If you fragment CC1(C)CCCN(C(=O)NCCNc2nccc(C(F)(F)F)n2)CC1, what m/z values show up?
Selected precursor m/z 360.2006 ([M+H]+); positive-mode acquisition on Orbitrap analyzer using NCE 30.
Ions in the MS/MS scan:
69.0698, 64 = C5H9+
128.1433, 572 = C8H18N+
154.1226, 779 = C9H16NO+
190.0589, 121 = C7H7F3N3+
197.1645, 71 = C11H21N2O+
233.0647, 999 = C8H8F3N4O+
